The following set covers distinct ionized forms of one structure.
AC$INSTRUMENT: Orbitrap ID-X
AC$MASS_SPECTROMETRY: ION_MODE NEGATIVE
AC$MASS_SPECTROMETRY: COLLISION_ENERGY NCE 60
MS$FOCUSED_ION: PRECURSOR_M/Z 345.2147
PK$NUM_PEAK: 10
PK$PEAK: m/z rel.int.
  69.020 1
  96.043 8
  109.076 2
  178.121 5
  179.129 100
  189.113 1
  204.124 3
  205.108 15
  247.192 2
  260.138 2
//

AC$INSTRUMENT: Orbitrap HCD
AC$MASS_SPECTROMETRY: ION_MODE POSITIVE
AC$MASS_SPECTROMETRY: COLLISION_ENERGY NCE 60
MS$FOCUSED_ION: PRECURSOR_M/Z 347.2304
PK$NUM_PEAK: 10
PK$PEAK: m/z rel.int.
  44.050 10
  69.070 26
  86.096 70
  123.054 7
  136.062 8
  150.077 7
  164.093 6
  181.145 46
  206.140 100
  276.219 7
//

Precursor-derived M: 346.2220 from 345.2147 as [M-H]-, 346.2231 from 347.2304 as [M+H]+.
1. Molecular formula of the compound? C16H26N8O
2. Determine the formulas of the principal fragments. from the [M-H]- precursor, 205.108 C10H13N4O-, 179.129 C9H15N4-, 178.121 C9H14N4-, 96.043 C3H4N4-
3. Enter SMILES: CCC(C)C(C(=O)Nc1n[nH]c(CCC2CCCC2)n1)n1cnnn1
